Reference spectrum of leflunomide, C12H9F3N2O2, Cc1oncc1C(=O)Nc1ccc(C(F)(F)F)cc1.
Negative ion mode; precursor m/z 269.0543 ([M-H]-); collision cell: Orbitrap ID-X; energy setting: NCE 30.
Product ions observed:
65.998 5 (C3NO-)
82.030 100 (C4H4NO-)
160.038 31 (C7H5F3N-)
269.053 3 (C12H8F3N2O2-)
